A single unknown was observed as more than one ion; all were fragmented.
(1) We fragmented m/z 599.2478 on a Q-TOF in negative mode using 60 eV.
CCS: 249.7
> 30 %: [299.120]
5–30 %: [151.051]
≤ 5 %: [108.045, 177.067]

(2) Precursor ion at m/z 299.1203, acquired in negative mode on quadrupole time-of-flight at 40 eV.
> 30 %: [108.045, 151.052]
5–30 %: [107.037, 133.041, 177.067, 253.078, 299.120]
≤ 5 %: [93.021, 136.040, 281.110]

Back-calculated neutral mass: 300.1275 from 599.2478 as [2M-H]-, 300.1276 from 299.1203 as [M-H]-.
Formula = C17H17FN2O2
Fragments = from the [2M-H]- precursor, 299.120 C17H16FN2O2-; 151.051 C7H7N2O2-; 108.045 C6H6NO-
Smiles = Cc1cc(=O)c(C(=O)NC2CCCc3cc(F)ccc32)c[nH]1
Name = N-(6-fluoro-1,2,3,4-tetrahydronaphthalen-1-yl)-6-methyl-4-oxo-1,4-dihydropyridine-3-carboxamide
